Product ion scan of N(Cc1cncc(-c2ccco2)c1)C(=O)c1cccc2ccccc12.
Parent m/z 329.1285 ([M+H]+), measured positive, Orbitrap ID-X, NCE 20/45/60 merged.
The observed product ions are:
103.054,4
130.065,4
145.065,21
155.049,92
155.061,20
158.060,14
311.118,2
329.128,100
